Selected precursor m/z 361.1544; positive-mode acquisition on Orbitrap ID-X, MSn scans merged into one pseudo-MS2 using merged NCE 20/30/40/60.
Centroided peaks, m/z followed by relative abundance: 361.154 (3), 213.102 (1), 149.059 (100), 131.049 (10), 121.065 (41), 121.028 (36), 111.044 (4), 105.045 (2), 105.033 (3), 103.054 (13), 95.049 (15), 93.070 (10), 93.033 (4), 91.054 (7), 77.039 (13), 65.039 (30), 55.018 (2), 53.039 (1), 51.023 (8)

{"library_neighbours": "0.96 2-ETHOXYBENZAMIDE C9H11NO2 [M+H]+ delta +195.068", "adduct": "[M+H]+", "neutral_mass": "360.1474", "candidate_formulas": "C13H30FN2O2PS2 (+0.2 ppm), C12H18F2N8O3 (+0.4 ppm), C22H20N2O3 (-0.7 ppm), C19H24ClF3O (+1.0 ppm), C17H20F4N2O2 (+2.9 ppm); 43 CHNOPSFCl formulas within 5 ppm", "formula": "C22H20N2O3", "diagnostic_ions": "105.033 = benzoyl; 77.039 = phenyl", "smiles": "CCOc1ccccc1C(=O)Nc1cccc(NC(=O)c2ccccc2)c1"}
